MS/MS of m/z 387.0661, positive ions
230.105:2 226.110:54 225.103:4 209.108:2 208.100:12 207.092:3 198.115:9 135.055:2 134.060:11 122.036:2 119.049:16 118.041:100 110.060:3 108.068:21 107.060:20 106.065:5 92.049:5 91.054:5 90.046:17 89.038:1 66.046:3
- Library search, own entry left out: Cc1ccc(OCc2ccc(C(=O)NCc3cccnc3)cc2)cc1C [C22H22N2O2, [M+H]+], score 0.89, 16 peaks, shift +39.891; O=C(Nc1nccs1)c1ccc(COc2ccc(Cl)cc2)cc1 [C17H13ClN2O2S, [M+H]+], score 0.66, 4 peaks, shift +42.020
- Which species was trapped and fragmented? [M+H]+
- Possible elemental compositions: C20H16Cl2N2O2 (-0.2 ppm), C19H7F5N4 (-0.7 ppm), C12H16F2N2O8S (-1.9 ppm), C9H17ClFN8O2PS (-4.4 ppm); 104 CHNOPSFCl formulas within 5 ppm
- Elemental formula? C20H16Cl2N2O2
- Assign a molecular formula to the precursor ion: C20H17Cl2N2O2+
- Peak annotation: 226.110 C14H14N2O+, 108.068 C6H8N2+, 107.060 C6H7N2+
- How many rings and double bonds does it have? 13
- Enter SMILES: O=C(NCc1ccccn1)c1ccc(COc2cc(Cl)ccc2Cl)cc1
- Instrument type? Orbitrap ID-X
- Energy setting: NCE 60
